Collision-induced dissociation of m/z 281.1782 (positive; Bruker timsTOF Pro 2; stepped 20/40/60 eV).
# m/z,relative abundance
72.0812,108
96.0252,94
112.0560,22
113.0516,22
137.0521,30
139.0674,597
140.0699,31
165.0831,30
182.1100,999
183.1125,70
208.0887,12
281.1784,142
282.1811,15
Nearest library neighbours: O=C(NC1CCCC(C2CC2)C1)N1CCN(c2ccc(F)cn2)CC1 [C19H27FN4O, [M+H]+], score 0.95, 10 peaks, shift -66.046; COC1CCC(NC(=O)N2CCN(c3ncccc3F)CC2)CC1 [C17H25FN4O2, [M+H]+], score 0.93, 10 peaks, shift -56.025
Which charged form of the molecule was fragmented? [M+H]+
Exact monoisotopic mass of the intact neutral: 280.1699
Molecular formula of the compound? C14H21FN4O
Any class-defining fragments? 72.0812 = valine immonium
Degrees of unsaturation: 6
Functional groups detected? amide; primary amine; pyridine; piperazine; aryl fluoride
Translate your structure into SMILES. CC(C)C(N)C(=O)N1CCN(c2ccc(F)cn2)CC1
